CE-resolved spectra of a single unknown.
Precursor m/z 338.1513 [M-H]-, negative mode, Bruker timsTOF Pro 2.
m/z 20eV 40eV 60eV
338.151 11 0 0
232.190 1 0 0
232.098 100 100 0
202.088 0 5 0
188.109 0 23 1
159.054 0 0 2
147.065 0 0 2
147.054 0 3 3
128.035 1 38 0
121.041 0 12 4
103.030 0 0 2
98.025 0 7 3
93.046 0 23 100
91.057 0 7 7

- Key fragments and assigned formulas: 188.109 C12H14NO-, 121.041 C6H5N2O-
- MolecularFormula: C19H21N3O3
- Structure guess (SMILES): c1(CCN2CC(C(=O)Nc3cnccc3CO)CC2=O)ccccc1
- Common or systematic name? N-[4-(hydroxymethyl)pyridin-3-yl]-5-oxo-1-(2-phenylethyl)pyrrolidine-3-carboxamide
